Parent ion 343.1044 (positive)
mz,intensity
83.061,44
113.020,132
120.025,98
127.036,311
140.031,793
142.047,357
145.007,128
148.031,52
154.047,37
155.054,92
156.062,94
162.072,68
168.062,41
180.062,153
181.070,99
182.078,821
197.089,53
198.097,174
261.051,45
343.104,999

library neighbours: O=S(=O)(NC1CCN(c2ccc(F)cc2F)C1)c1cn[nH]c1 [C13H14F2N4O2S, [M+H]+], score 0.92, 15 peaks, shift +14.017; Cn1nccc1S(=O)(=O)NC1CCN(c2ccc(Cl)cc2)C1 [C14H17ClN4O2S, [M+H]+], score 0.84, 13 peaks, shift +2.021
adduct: [M+H]+
candidate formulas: C17H18N4S2 (-0.5 ppm), C14H16F2N4O2S (+2.7 ppm), C13H15F5N2O3 (-9.2 ppm), C11H18Cl2F2N6 (+9.7 ppm); 90 CHNOPSFCl formulas within 10 ppm
formula: C14H16F2N4O2S
precursor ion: C14H17F2N4O2S+
smiles: c1c(S(=O)(=O)NC2CCN(c3ccc(F)cc3F)C2)cnn1C
instrument: Bruker timsTOF Pro 2
collision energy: stepped 20/40/60 eV
ccs: 172.2
